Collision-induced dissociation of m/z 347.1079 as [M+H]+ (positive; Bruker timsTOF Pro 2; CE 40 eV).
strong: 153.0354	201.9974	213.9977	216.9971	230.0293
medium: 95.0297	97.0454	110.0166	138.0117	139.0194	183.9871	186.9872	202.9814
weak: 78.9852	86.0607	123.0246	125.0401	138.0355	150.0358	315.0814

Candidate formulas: C11H20F2N2O6S (-1.1 ppm), C14H19FN2O5S (+2.2 ppm), C16H16FN4O2P (+3.3 ppm), C10H12F6N6O (+8.5 ppm); 95 CHNOPSFCl formulas within 10 ppm. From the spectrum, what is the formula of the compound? C14H19FN2O5S. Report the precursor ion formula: C14H20FN2O5S+. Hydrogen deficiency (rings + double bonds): 6. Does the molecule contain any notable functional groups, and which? ester; amide; methoxy; sulfonamide; benzene ring; aryl fluoride. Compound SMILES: c1cc(C(=O)OC)c(S(=O)(=O)N(CC)CC(=O)NCC)cc1F. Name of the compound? methyl 2-{ethyl[(ethylcarbamoyl)methyl]sulfamoyl}-4-fluorobenzoate.
